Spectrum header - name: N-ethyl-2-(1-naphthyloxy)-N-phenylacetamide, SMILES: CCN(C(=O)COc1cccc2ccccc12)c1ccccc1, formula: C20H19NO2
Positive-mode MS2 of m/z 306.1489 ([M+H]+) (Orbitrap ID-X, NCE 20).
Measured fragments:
>30%	185.060 [C12H9O2+]	122.096 [C8H12N+]	306.149 [C20H20NO2+]	157.065 [C11H9O+]
5-30%	134.096 [C9H12N+]	162.091 [C10H12NO+]	135.068 [C8H9NO+]	163.099 [C10H13NO+]	92.062
<5%	121.088 [C8H11N+]	70.065 [C4H8N+]	94.065 [C6H8N+]
